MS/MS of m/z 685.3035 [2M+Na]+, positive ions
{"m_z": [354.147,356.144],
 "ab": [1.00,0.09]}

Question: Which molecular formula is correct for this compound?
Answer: C14H25N3O4S
Question: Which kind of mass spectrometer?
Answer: Bruker timsTOF Pro 2
Question: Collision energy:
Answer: stepped 20/40/60 eV
Question: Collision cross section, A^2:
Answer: 249.6
